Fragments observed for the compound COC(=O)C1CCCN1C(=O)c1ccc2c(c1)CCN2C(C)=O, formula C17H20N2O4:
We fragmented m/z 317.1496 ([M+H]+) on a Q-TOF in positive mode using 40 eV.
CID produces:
118.065:9%
146.060:100%
188.071:30%
